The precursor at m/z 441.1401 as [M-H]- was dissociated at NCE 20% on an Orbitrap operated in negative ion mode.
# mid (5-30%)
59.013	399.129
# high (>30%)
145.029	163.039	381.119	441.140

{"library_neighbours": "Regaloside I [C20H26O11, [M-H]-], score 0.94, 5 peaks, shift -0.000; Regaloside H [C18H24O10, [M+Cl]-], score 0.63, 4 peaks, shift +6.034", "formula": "C20H26O11", "fragments": "381.119 C18H21O9-, 163.039 C9H7O3-, 145.029 C9H5O2-", "neutral_losses": "C2H4O2 (acetic acid) to 381.119", "class": "Lipids and lipid-like molecules / Glycerolipids", "smiles": "CC(=O)OCC(COC(=O)C=Cc1ccc(O)cc1)OC1OC(CO)C(O)C(O)C1O", "name": "Regaloside B", "reported_from": "Lilium regale, Lilium mackliniae, Lilium brownii, Lilium auratum"}
